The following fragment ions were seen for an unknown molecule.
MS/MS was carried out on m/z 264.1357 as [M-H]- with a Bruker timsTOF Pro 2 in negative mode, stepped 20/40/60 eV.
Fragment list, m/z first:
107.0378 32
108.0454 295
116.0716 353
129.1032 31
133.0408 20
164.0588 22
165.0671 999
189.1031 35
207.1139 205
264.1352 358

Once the [M-H]- adduct is accounted for, M = 264.1357 + 1.0073 = 265.1430 Da.
10 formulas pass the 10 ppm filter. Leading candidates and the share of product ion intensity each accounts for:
C13H19N3O3 +1.3 ppm, 100%
C10H20FN3O4 -3.0 ppm, 19%
C8H20ClN7O +4.5 ppm, 66%
C11H24NO4P -5.0 ppm, 18%
C7H20N7O2P +5.2 ppm, 99%
C13H19N3O3 (+1.3 ppm, RDBE 6) gives the best fit to the product ions.
Observed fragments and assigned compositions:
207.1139 C11H15N2O2-, loss of C2H3NO
189.1031 C11H13N2O-, loss of C2H5NO2
165.0671 C8H9N2O2-, loss of C5H9NO
108.0454 C6H6NO-, loss of C7H12N2O2
107.0378 C6H5NO-, loss of C7H13N2O2
Likely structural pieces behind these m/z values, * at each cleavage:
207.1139 *CN(CCC)C(=O)c1ccc(C)[nH]c1=O
108.0454 *c1ccc(C)[nH]c1=O
107.0378 *c1ccc(C)[nH]c1=O
Identified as N-methyl-2-[1-(6-methyl-2-oxo-1,2-dihydropyridin-3-yl)-N-propylformamido]acetamide (C13H19N3O3); SMILES: CCCN(CC(=O)NC)C(=O)c1ccc(C)[nH]c1=O
